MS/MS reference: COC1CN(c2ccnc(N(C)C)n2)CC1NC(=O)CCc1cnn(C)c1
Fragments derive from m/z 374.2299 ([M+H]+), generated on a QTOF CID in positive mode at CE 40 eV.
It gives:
 m/z (Th)    RA [%]       Ion
 374.2300      41.6 C18H28N7O2+
 238.1669     100.0 C11H20N5O+
 221.1402      17.6 C11H17N4O+
 206.1407       8.4 C10H16N5+
 189.1143      45.7 C10H13N4+
 180.1253       6.8  C8H14N5+
 151.0982      10.1  C7H11N4+
  95.0604      36.7   C5H7N2+
CCS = 183.1
